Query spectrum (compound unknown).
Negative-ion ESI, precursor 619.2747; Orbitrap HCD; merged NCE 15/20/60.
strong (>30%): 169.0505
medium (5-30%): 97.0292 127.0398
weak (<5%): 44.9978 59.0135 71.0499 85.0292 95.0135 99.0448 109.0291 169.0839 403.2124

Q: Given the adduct [M+HCOO]-, what is the neutral mass? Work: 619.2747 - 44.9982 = 574.2765 Da.
Filtering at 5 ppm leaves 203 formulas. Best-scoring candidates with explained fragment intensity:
C28H34N10O4 +0.1 ppm, 100%
C32H43FO6S +0.1 ppm, 100%
C30H37F3N4O4 -0.3 ppm, 100%
C31H42O10 -2.3 ppm, 100%
Equal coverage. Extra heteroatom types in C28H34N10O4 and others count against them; C31H42O10 stands (-2.3 ppm, RDBE 11).
Explaining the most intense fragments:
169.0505 C8H9O4-, loss of C24H34O8
127.0398 C6H7O3-, loss of C26H36O9
97.0292 C5H5O2-, loss of C27H38O10
71.0499 C4H7O-, loss of C28H36O11
npclassifier: Terpenoids; Steroids; Cardenolides
The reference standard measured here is Asclepin, C31H42O10, CC(=O)OC1CC(C)OC2OC3CC4CCC5C(CCC6(C)C(C7=CC(=O)OC7)CCC56O)C4(C=O)CC3OC12O.
